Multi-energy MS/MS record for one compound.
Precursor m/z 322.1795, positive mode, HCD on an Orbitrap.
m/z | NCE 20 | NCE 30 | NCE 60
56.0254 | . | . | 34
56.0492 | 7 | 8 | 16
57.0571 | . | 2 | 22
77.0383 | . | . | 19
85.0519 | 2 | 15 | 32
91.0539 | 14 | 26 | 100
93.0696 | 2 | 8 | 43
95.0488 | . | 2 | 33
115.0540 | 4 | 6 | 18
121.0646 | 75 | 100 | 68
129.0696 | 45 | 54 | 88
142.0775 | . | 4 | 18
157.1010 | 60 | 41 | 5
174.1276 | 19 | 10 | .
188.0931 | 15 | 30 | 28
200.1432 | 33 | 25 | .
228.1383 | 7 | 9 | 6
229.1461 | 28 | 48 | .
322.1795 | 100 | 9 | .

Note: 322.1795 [C21H24NO2+] is the top peak at low CE, replaced by 91.0539 [C7H7+] once the energy is high.
{"adduct": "[M+H]+", "fragments": "229.1461 C15H19NO+, 200.1432 C14H18N+, 174.1276 C12H16N+, 157.1010 C12H13+, 142.0775 C11H10+, 129.0696 C10H9+, 121.0646 C8H9O+, 115.0540 C9H7+", "formula": "C21H23NO2", "smiles": "CC(Oc1ccccc1)C(=O)N1CC2(CC(c3ccccc3)C2)C1"}
